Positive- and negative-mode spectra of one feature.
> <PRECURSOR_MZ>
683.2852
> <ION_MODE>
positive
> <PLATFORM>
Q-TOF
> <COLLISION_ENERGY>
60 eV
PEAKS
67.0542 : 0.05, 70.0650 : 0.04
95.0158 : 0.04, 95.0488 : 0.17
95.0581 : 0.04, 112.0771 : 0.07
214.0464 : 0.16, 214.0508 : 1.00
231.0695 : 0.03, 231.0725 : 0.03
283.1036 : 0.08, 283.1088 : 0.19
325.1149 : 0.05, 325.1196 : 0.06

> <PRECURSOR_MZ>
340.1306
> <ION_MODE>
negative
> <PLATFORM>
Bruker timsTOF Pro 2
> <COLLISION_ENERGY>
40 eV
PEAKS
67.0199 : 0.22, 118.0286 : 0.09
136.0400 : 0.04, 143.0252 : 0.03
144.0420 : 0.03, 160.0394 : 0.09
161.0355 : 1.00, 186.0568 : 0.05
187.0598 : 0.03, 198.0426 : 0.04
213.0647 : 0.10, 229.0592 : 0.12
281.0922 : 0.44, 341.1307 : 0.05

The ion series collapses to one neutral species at 341.1390 from 683.2852 as [2M+H]+; 341.1379 from 340.1306 as [M-H]-.
{"formula": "C18H19N3O4", "fragments": "from the [2M+H]+ precursor, 283.1088 C16H15N2O3+, 214.0508 C12H8NO3+, 112.0771 C6H10NO+, 95.0488 C6H7O+, 67.0542 C5H7+", "smiles": "NC(=O)CC(NC(=O)c1cccc(NC(=O)c2ccco2)c1)C1CC1", "name": "N-{3-[(2-carbamoyl-1-cyclopropylethyl)carbamoyl]phenyl}furan-2-carboxamide"}
